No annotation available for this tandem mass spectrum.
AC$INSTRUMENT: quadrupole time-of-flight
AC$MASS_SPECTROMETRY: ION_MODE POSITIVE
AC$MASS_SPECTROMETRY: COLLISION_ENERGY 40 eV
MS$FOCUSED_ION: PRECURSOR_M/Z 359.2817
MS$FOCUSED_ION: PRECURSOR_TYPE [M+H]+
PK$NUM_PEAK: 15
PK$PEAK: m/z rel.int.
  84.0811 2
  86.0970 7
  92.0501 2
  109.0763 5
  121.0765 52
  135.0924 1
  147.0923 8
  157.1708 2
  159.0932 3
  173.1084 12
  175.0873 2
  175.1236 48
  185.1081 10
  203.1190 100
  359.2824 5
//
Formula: C21H34N4O
Smiles: C(C)N(CC)CC1CCN(C(=O)C2CCN(c3ccc(C)cn3)CC2)C1
Name: diethyl({1-[1-(5-methylpyridin-2-yl)piperidine-4-carbonyl]pyrrolidin-3-yl}methyl)amine
